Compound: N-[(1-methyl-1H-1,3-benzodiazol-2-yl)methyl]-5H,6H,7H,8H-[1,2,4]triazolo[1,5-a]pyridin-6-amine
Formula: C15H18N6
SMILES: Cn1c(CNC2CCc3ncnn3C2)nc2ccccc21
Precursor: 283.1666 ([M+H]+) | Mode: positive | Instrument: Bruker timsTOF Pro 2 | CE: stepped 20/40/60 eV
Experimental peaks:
#m/z int ion
77.0385 0.05 C6H5+
92.0497 0.06
103.0419 0.04
104.0493 0.02
118.0660 0.03
122.0719 0.03 C6H8N3+
128.0500 0.03 C9H6N+
129.0456 0.02 C8H5N2+
133.0764 0.11 C8H9N2+
145.0766 1.00 C9H9N2+
151.0979 0.02 C7H11N4+
283.1671 0.31 C15H19N6+
